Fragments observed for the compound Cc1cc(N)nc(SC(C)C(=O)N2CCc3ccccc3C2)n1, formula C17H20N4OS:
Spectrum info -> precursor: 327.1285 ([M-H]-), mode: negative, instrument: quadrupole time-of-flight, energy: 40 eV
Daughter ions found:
m/z 186.092(6) [C12H12NO-]  140.027(100) [C5H6N3S-]  128.029(3) [C4H6N3S-]  108.056(12) [C5H6N3-]  106.042(97) [C5H4N3-]
CCS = 180.0
